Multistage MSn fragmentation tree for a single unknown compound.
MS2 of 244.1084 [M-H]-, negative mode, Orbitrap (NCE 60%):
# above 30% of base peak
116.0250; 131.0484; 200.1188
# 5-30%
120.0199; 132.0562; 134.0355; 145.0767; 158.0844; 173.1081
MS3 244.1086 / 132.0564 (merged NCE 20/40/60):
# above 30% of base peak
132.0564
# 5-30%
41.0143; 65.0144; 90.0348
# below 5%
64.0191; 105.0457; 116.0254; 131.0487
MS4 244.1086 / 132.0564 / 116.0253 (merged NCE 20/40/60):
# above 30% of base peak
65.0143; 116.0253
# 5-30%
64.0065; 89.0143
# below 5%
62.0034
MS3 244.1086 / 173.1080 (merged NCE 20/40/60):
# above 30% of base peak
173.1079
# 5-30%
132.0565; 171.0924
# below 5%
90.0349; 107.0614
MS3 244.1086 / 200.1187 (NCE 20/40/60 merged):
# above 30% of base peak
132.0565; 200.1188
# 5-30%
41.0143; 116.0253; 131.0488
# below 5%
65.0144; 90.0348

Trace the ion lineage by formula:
C13H14N3O2-, minus C6H8O2 gives C7H6N3-, minus CH4 gives C6H2N3-
C13H14N3O2-, minus CO2 gives C12H14N3-
1. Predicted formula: C13H15N3O2
2. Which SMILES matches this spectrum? C1CCCC1n1ncc2c(C(=O)O)cc(C)nc21
